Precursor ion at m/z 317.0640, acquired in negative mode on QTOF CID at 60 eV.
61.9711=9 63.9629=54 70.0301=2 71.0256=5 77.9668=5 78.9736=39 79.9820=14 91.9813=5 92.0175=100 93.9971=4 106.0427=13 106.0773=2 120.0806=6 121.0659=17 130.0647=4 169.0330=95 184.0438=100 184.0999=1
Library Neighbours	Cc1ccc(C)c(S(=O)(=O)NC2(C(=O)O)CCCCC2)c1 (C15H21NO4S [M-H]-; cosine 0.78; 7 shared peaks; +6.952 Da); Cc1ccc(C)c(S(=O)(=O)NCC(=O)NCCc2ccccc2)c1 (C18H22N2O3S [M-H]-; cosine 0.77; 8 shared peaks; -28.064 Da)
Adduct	[M-H]-
Neutral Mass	318.0708
Formula	C12H18N2O4S2
Groups	sulfonamide; benzene ring
Smiles	c1(S(=O)(=O)NCC(=O)N=S(C)(C)=O)ccccc1CC
